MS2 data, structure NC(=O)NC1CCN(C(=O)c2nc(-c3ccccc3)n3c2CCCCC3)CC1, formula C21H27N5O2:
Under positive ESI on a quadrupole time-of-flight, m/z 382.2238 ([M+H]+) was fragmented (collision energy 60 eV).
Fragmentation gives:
#mz | Int. | annotation
81.0703 | 3 | 
94.0657 | 5 | C6H8N+
104.0500 | 8 | 
108.0812 | 6 | 
157.0768 | 5 | C10H9N2+
183.0920 | 3 | C12H11N2+
184.1126 | 3 | 
185.0716 | 7 | C11H9N2O+
195.0926 | 10 | C13H11N2+
197.0715 | 3 | C12H9N2O+
197.1078 | 11 | C13H13N2+
209.1077 | 5 | C14H13N2+
211.1233 | 9 | C14H15N2+
239.1183 | 100 | C15H15N2O+
CCS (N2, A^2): 190.9
